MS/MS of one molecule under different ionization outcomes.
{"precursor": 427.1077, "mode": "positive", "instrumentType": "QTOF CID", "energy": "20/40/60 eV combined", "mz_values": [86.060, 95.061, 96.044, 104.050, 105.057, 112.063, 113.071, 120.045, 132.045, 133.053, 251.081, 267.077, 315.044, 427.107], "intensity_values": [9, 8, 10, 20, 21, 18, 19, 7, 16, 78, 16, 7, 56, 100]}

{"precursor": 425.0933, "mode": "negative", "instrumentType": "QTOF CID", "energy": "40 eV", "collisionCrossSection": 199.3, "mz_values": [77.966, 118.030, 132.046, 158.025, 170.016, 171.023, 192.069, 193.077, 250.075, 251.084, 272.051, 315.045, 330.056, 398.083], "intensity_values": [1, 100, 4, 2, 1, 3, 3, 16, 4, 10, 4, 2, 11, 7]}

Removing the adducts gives 426.1004 from 427.1077 as [M+H]+, 426.1006 from 425.0933 as [M-H]-.
Q: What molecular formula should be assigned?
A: C20H18N4O5S
Q: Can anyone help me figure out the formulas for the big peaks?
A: from the [M-H]- precursor, 398.083 C19H16N3O5S-, 330.056 C15H12N3O4S-, 251.084 C15H11N2O2-, 132.046 C8H6NO-, 118.030 C7H4NO-
Q: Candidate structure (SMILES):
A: Cc1noc(NS(=O)(=O)c2ccc(NC(=O)COc3ccc(C#N)cc3)cc2)c1C
